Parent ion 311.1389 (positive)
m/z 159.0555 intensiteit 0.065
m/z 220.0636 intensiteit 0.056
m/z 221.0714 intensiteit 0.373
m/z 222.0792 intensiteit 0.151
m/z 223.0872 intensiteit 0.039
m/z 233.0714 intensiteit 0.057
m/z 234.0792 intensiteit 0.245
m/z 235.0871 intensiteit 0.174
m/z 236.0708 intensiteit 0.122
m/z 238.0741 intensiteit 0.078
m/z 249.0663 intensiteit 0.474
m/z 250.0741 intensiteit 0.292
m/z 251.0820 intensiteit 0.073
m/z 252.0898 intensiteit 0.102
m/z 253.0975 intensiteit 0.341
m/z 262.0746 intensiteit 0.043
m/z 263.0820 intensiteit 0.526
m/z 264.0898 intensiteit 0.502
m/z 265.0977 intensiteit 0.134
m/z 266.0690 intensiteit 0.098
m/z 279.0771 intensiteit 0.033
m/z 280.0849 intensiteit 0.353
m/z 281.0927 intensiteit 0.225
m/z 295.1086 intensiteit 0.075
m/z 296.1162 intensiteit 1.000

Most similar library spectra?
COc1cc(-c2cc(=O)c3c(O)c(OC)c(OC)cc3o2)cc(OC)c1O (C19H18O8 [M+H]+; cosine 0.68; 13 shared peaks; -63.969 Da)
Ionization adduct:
[M+H]+
Theoretical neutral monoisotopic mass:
310.1317
Possible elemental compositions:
C18H18N2O3 (-0.4 ppm), C14H22F3O2P (+2.2 ppm), C11H18N8OS (-2.6 ppm), C13H21F3N2OS (-3.4 ppm); 20 CHNOPSFCl formulas within 5 ppm
Chemical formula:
C18H18N2O3
What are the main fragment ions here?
296.1162 C17H16N2O3+, 280.0849 C16H12N2O3+, 264.0898 C16H12N2O2+, 263.0820 C16H11N2O2+, 249.0663 C15H9N2O2+
Equivalents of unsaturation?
11
In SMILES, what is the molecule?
COc1ccc(-c2ccnc3c(OC)ccc(N)c23)cc1OC
Compound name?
4-(3,4-dimethoxyphenyl)-8-methoxy-5-quinolinylamine
Instrument:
Orbitrap ID-X
Energy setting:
NCE 60%
